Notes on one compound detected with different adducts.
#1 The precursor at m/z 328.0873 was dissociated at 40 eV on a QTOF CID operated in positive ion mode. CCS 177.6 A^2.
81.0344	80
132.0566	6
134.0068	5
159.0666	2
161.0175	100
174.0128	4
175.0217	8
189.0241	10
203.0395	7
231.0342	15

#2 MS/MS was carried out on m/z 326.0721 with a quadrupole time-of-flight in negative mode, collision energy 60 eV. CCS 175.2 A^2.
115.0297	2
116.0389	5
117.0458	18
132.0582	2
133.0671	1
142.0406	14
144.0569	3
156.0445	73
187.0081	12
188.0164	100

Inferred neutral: 327.0800 from 328.0873 as [M+H]+; 327.0794 from 326.0721 as [M-H]-
1. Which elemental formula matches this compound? C15H13N5O2S
2. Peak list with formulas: from the [M+H]+ precursor, 231.0342 C10H7N4OS+, 203.0395 C9H7N4S+, 189.0241 C8H5N4S+, 134.0068 C7H4NS+, 81.0344 C5H5O+
3. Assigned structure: O=C(CSc1nnc2[nH]c3ccccc3n12)NCc1ccco1
